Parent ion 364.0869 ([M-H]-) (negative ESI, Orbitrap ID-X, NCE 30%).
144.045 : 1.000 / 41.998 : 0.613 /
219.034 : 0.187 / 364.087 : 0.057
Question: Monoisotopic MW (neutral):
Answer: 365.0946
Question: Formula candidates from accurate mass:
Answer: C18H15N5O2S (-1.3 ppm), C13H21ClF4NO2P (+2.0 ppm), C9H24ClN5O4S2 (-4.5 ppm); 54 CHNOPSFCl formulas within 5 ppm
Question: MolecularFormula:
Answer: C18H15N5O2S
Question: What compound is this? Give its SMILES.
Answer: O=C(Cc1csc(-c2ncccn2)n1)NCc1ccc2c(c1)CC(=O)N2
